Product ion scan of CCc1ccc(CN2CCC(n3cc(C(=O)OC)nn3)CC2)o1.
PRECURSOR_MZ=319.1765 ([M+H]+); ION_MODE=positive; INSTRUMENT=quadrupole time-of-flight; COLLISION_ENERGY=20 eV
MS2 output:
medium [5 to 30%]: [84.0815 [C5H10N+], 211.1199 [C9H15N4O2+]]
tall [over 30%]: [109.0655 [C7H9O+]]
